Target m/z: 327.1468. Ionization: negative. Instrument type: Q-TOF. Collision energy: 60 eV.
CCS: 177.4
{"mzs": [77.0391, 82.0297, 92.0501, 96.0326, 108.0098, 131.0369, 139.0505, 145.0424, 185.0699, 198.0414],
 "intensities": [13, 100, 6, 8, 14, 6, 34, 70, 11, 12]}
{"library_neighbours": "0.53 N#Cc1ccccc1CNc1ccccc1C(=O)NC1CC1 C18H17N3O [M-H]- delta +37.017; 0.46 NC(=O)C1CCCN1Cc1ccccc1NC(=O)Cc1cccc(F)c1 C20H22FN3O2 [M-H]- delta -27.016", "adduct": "[M-H]-", "formula": "C17H20N4O3", "smiles": "Cn1c(CNc2ccccc2C(=O)NC2CC2)cc(=O)n(C)c1=O", "name": "N-cyclopropyl-2-{[(1,3-dimethyl-2,6-dioxo-1,2,3,6-tetrahydropyrimidin-4-yl)methyl]amino}benzamide"}
